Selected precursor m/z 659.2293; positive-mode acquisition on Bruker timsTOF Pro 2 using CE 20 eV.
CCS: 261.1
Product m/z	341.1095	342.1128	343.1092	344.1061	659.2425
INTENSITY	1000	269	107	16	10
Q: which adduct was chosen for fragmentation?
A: [2M+Na]+
Q: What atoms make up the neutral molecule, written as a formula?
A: C17H19FN2OS
Q: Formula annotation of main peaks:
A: 341.1095 C17H19FN2NaOS+
